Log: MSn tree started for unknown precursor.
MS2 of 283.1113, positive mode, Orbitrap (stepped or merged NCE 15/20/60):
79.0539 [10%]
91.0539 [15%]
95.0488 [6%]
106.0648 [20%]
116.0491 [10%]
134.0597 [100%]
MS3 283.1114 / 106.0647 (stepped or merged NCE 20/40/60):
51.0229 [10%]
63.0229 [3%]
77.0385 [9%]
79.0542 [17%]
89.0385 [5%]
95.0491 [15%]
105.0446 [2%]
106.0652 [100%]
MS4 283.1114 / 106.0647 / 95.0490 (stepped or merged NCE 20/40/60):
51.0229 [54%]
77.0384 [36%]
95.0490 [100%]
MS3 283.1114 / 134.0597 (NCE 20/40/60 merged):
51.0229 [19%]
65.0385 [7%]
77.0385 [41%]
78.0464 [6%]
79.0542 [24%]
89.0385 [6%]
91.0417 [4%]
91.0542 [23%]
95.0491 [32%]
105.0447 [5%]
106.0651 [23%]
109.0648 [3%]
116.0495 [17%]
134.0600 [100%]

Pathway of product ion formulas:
C13H19N2O3S+, minus C6H11NO3S gives C7H8N+
C13H19N2O3S+, minus C5H11NO2S gives C8H8NO+
1. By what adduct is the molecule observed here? [M+H]+
2. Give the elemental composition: C13H18N2O3S
3. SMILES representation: CNc1ccccc1C(=O)N(C)C1CCS(=O)(=O)C1
